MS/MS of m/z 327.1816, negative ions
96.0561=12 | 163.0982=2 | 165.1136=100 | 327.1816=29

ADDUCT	[M-H]-
CANDIDATE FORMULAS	C13H25ClN8 (-0.6 ppm), C17H28O6 (+0.9 ppm), C18H32OS2 (-1.8 ppm), C18H24N4O2 (-3.2 ppm), C12H29ClN4O4 (+3.5 ppm); 17 CHNOPSFCl formulas within 5 ppm
FORMULA	C18H24N4O2
GROUPS	amide; methoxy; benzene ring; piperidine
SMILES	c1cc(OC)ccc1CCC(=O)N1CCCC(c2n[nH]c(C)n2)C1
NAME	3-(4-METHOXYPHENYL)-1-[3-(5-METHYL-4H-1,2,4-TRIAZOL-3-YL)PIPERIDIN-1-YL]PROPAN-1-ONE
INSTRUMENT	Orbitrap ID-X
COLLISION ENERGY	NCE 20/30/60 merged
